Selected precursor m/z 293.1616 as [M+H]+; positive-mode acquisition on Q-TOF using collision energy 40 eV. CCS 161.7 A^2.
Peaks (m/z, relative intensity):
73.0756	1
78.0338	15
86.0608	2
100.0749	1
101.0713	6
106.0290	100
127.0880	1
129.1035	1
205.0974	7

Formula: C14H20N4O3
Smiles: CN(CC(N)=O)CC1CN(Cc2ccc(C#N)o2)CCO1
